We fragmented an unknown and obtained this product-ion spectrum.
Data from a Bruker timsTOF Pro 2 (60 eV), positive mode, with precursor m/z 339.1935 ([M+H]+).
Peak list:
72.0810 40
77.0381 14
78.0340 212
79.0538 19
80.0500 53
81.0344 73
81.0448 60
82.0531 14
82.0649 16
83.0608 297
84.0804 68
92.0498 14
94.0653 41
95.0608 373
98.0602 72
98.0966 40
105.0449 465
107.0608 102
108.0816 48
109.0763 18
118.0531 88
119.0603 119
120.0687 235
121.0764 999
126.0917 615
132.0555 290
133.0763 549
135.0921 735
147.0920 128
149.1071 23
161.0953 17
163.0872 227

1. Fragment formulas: 135.0921 C8H11N2+; 126.0917 C7H12NO+; 121.0764 C7H9N2+
2. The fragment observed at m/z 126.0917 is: C7H12NO+
3. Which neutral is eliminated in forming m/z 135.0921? C10H12N4O
4. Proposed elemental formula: C18H22N6O
5. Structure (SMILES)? C(#N)c1ncccc1NCC1CCC(=O)N(CC)C1c1nccn1C
